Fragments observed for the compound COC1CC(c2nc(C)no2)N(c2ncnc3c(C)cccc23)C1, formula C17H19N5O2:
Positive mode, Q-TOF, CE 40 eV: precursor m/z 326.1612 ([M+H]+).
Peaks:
> 30 %: [172.088 [C10H10N3+], 184.088 [C11H10N3+], 185.094, 199.098, 201.090, 210.103 [C13H12N3+], 216.114 [C12H14N3O+], 242.129 [C14H16N3O+]]
5–30 %: [143.061 [C9H7N2+], 144.069 [C9H8N2+], 145.077 [C9H9N2+], 174.079, 186.067, 238.098, 270.126, 326.161 [C17H20N5O2+]]
Collision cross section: 177.3
